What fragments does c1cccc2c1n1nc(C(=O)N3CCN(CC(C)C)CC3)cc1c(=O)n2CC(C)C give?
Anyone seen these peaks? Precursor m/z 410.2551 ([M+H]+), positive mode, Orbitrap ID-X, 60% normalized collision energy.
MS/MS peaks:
tall, > 30 %: 212.045, 267.124, 286.118, 311.150 | medium, 5–30 %: 57.070, 156.055, 211.061, 255.087, 268.108, 281.103, 337.165 | short, ≤ 5 %: 44.049, 56.049, 100.112, 141.138, 184.050, 367.212
